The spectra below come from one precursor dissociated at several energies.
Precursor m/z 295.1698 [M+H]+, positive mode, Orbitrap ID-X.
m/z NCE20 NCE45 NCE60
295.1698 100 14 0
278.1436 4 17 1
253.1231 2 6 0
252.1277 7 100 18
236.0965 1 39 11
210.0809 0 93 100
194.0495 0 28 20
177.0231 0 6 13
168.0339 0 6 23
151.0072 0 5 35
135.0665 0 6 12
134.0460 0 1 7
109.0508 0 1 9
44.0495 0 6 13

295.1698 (C13H23N6S+) rules the low-energy spectrum, and 210.0809 (C8H12N5S+) rules the high-energy one.
{"fragments": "278.1436 C13H20N5S+, 252.1277 C11H18N5S+, 236.0965 C10H14N5S+, 210.0809 C8H12N5S+, 194.0495 C7H8N5S+, 177.0231 C7H5N4S+, 44.0495 C2H6N+", "formula": "C13H22N6S", "smiles": "CCCNc1nc(SCCC)nc2c1cnn2CCN"}
